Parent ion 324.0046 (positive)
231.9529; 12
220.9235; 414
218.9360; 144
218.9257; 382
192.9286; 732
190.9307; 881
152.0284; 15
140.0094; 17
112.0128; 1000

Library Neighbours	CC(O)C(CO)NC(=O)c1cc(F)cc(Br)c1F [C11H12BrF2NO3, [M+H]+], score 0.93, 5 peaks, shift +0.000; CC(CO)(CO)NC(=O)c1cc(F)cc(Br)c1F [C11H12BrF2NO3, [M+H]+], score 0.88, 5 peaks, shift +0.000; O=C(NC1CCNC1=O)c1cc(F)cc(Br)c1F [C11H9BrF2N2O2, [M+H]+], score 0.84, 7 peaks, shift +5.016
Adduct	[M+H]+
Neutral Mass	322.9969
Formula	C11H12BrF2NO3
Precursor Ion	C11H13BrF2NO3+
Fragments	218.9257 C7H2BrF2O+, 190.9307 C6H2BrF2+, 112.0128 C6H2F2+
Smiles	CN(CC(O)CO)C(=O)c1cc(F)cc(Br)c1F
Instrument	Bruker timsTOF Pro 2
Collision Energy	60 eV
Ccs	158.2
